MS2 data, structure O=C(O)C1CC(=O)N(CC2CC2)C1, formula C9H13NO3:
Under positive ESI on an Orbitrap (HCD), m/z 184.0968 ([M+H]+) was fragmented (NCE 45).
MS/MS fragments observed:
large (over 30%): m/z 184.096	142.049	141.041	124.039	98.060	43.018	42.034
medium (5 to 30%): m/z 97.052	96.081	96.044	86.060	79.054	68.049	67.041	44.049	41.038
